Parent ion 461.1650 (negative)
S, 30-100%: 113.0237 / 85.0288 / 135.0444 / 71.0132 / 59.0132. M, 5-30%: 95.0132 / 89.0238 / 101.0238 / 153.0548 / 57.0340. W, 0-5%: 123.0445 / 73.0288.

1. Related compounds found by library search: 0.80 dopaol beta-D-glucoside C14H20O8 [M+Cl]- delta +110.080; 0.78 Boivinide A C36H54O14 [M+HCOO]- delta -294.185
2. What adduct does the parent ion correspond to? [M-H]-
3. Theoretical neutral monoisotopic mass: 462.1737
4. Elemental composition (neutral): C20H30O12
5. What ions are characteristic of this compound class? 113.0237 = hexuronic-acid or hexose ring fragment; 59.0132 = acetate or sugar cross-ring ion
6. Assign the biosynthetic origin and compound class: Shikimates and Phenylpropanoids > Phenylethanoids (C6-C2)
7. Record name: Verbasoside
8. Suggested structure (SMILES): c1(O)cc(CCOC2OC(CO)C(O)C(OC3OC(C)C(O)C(O)C3O)C2O)ccc1O
9. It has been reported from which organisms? Rehmannia glutinosa, Barleria strigosa, among others
10. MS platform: Orbitrap ID-X
11. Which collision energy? 60% (normalized)
